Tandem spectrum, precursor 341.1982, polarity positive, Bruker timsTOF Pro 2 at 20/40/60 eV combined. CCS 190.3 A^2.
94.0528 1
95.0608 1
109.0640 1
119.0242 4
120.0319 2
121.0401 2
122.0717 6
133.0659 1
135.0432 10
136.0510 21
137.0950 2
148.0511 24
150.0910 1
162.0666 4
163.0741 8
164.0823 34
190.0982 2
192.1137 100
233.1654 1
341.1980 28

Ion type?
[M+H]+
Elemental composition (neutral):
C19H24N4O2
Compound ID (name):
1-[6-(diethylamino)pyridin-3-yl]-3-[(1R,2S)-2-hydroxy-2,3-dihydro-1H-inden-1-yl]urea
Structure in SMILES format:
CCN(CC)c1ccc(NC(=O)NC2c3ccccc3CC2O)cn1
